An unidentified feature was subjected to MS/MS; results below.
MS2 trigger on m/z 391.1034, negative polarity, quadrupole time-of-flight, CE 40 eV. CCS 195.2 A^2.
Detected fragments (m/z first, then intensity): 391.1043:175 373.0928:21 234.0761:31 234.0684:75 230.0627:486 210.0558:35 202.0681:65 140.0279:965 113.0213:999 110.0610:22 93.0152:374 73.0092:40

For [M-H]- the neutral molecule weighs 391.1034 + 1.0073 = 392.1107.
The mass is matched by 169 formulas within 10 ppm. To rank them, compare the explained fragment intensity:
C21H17FN4OS -0.1 ppm, 100%
C13H13FN10O4 +0.4 ppm, 100%
C20H19ClF2N2O2 +0.9 ppm, 100%
C11H15F3N10OS +0.9 ppm, 100%
While C20H19ClF2N2O2 and C13H13FN10O4 explain an equal share of the peaks, the assignment goes to C20H19ClF2N2O2 (+0.9 ppm, RDBE 11).
Proposed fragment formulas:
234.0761 C13H10F2NO-, loss of C7H8ClNO
234.0684 C13H13ClNO-, loss of C7H5F2NO
230.0627 C13H9FNO2-, loss of C7H9ClFN
210.0558 C13H8NO2-, loss of C7H10ClF2N
113.0213 C6H3F2-, loss of C14H15ClN2O2
The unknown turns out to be N-(3-chloro-2-methylphenyl)-1-(2,4-difluorobenzoyl)piperidine-4-carboxamide; its formula is C20H19ClF2N2O2 and its SMILES is Cc1c(Cl)cccc1NC(=O)C1CCN(C(=O)c2ccc(F)cc2F)CC1.
